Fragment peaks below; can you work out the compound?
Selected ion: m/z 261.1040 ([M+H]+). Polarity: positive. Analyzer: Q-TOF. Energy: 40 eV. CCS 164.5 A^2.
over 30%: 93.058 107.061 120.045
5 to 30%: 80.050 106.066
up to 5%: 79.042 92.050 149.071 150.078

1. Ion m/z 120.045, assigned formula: C7H6NO+
2. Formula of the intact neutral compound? C14H13FN2O2
3. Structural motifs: amide, benzene ring, pyridine, aryl fluoride
4. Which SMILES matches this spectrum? O=C(COc1ccccc1F)NCc1ccncc1
